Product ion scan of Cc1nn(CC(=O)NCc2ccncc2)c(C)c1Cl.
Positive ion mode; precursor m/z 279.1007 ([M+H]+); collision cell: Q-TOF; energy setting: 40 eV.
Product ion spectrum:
106.065 100
149.071 31 "C8H9N2O+"
107.061 28 "C6H7N2+"
121.076 23 "C7H9N2+"
143.038 19 "C6H8ClN2+"
80.049 14 "C5H6N+"
131.061 8 "C8H7N2+"
94.065 6 "C6H8N+"
104.049 6
147.056 5 "C8H7N2O+"
132.045 5 "C8H6NO+"
134.048 5
79.042 4 "C5H5N+"
148.063 4
77.038 3 "C6H5+"
92.049 3 "C6H6N+"
120.045 2 "C7H6NO+"
93.058 2 "C6H7N+"
CCS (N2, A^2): 169.2
